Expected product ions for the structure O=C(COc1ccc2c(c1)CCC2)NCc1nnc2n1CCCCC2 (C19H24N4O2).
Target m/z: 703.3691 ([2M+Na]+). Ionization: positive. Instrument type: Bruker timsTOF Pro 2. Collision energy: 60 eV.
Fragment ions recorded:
# Large, 30-100%
363.1802 [C19H24N4NaO2+]
# Small, 0-5%
189.1145 [C10H13N4+], 230.1156
